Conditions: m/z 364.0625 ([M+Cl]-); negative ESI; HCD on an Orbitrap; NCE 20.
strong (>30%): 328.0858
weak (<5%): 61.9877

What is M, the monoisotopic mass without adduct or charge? 329.0931. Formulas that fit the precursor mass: C17H16ClN3O2 (0.0 ppm), C14H19NO6S (-0.6 ppm), C15H20FNO2S2 (+3.5 ppm), C9H14F3N5O5 (-4.9 ppm); 28 CHNOPSFCl formulas within 5 ppm. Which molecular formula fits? C17H16ClN3O2. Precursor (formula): C17H16Cl2N3O2-. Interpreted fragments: 328.0858 C17H15ClN3O2-. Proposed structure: CCCCC(=O)Nc1ccc(-c2nc3ncccc3o2)c(Cl)c1.
